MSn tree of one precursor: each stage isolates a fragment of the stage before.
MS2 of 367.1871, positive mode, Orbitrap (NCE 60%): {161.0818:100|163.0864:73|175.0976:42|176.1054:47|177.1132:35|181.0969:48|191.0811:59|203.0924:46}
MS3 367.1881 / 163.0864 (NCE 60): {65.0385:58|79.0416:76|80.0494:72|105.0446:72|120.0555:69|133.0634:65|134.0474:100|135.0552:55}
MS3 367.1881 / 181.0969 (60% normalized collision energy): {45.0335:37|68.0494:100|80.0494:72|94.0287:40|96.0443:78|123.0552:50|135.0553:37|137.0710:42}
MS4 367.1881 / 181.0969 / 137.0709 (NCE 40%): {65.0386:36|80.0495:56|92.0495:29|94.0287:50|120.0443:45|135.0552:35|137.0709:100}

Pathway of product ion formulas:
C19H23N6O2+, minus C10H12N4O gives C9H11N2O+
1. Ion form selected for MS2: [M+H]+
2. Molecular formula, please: C19H22N6O2
3. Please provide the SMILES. CN(C)c1nc2ccc(NC(=O)c3cncc(N4CCOCC4)c3)cc2[nH]1
4. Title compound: N-[2-(dimethylamino)-1H-1,3-benzodiazol-5-yl]-5-(morpholin-4-yl)pyridine-3-carboxamide
